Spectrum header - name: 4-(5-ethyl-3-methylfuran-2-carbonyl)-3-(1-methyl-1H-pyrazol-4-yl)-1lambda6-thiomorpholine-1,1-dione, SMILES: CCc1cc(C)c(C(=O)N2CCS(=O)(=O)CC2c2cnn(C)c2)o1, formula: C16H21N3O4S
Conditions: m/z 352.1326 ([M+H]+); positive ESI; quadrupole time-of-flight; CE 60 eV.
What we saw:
<77.039, 0.03> <C6H5+>
<79.055, 0.09> <C6H7+>
<81.070, 0.06> <C6H9+>
<94.042, 0.07>
<107.061, 0.05> <C6H7N2+>
<108.068, 0.06> <C6H8N2+>
<122.037, 0.10>
<137.060, 1.00> <C8H9O2+>
CCS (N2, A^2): 186.0
